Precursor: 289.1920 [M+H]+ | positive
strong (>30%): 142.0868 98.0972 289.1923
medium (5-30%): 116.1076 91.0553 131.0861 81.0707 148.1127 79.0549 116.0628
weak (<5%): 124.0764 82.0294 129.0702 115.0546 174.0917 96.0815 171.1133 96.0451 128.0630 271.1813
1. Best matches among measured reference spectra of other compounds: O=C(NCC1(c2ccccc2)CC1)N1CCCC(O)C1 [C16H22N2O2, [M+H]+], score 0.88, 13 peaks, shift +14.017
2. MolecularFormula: C17H24N2O2
3. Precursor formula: C17H25N2O2+
4. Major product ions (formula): 142.0868 C7H12NO2+; 116.1076 C6H14NO+; 98.0972 C6H12N+
5. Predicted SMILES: CC1CC(O)CN(C(=O)NCC2CC2c2ccccc2)C1
6. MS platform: Bruker timsTOF Pro 2
7. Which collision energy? 20/40/60 eV combined
8. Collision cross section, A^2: 167.4
